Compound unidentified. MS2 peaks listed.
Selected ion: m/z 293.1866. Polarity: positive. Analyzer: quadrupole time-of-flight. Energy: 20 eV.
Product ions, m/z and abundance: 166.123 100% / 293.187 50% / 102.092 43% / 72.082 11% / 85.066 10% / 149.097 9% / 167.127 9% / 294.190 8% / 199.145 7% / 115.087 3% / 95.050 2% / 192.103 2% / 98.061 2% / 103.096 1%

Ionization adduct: [M+H]+
Molecular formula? C16H24N2O3
Proposed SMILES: CC(NC(=O)NC1(C)CCOC1)C(C)Oc1ccccc1
Which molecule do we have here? 3-(3-methyloxolan-3-yl)-1-(3-phenoxybutan-2-yl)urea
